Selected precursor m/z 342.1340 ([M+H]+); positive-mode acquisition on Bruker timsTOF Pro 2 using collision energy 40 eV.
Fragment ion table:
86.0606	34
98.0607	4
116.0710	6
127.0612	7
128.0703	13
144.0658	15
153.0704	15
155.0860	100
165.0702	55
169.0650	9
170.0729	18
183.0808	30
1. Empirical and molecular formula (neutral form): C19H19NO5
2. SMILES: O=C(O)C1CN(C(=O)COc2ccccc2-c2ccccc2)CCO1
